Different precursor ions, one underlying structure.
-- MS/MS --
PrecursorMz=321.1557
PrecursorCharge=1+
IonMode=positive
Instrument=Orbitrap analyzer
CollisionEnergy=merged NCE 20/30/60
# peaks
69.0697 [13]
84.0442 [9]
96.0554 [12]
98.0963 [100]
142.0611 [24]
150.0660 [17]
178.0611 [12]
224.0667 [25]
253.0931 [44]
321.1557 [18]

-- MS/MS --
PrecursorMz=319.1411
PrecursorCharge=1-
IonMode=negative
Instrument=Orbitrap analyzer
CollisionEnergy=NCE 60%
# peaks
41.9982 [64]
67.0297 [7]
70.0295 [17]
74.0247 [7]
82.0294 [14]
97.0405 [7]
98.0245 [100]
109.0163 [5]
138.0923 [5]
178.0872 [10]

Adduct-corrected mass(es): 320.1484 from 321.1557 as [M+H]+, 320.1484 from 319.1411 as [M-H]-.
What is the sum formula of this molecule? C15H20N4O4. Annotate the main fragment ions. from the [M+H]+ precursor, 253.0931 C10H13N4O4+, 224.0667 C9H10N3O4+, 150.0660 C7H8N3O+, 142.0611 C5H8N3O2+, 98.0963 C6H12N+. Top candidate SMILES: O=C(O)Cn1cc(NC(=O)C2CC(=O)N(C3CCCC3)C2)cn1.
